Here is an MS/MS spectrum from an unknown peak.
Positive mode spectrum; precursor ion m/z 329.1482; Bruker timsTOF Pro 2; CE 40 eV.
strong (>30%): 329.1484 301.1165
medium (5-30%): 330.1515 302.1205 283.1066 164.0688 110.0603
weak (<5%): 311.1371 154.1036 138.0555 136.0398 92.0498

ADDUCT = [M+H]+
PRECURSOR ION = C16H20F3N2O2+
NEUTRAL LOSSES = H2O (water) to 311.1371; C2H4 (ethylene) to 301.1165
FORMULA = C16H19F3N2O2
GROUPS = amide, phenol, pyridine, piperidine, trifluoromethyl
SMILES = Cc1cc(C(=O)N2CCC(C(F)(F)F)C3(CCC3)C2)cc(O)n1
